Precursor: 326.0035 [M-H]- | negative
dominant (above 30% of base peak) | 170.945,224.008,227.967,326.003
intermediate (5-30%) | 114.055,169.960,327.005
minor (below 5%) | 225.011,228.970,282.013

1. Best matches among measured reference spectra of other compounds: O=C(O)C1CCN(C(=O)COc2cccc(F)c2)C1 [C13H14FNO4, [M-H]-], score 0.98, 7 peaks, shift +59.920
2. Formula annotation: C13H14BrNO4
3. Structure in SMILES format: O=C(O)C1CCN(C(=O)COc2ccc(Br)cc2)C1
4. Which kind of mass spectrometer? Bruker timsTOF Pro 2
5. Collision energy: 20 eV
6. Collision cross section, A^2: 179.6
